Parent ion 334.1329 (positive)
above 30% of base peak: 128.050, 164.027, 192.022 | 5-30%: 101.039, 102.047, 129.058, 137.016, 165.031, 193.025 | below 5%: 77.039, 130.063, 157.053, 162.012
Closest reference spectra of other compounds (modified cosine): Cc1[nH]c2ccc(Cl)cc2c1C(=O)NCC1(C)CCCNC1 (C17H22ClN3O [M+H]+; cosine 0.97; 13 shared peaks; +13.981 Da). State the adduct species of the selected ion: [M+H]+. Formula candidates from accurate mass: C16H25Cl2NO2 (-1.8 ppm), C17H20ClN3O2 (+3.7 ppm), C10H22F3N5S2 (-3.7 ppm), C12H20FN5O3S (-4.4 ppm); 56 CHNOPSFCl formulas within 10 ppm. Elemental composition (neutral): C17H20ClN3O2. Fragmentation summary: 192.022 C10H7ClNO+; 164.027 C9H7ClN+; 128.050 C9H6N+. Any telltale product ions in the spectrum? 77.039 = phenyl. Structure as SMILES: Cc1[nH]c2ccc(Cl)cc2c1C(=O)NC1CCC(=O)NC1(C)C. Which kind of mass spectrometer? Bruker timsTOF Pro 2. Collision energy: 60 eV. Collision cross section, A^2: 182.6.
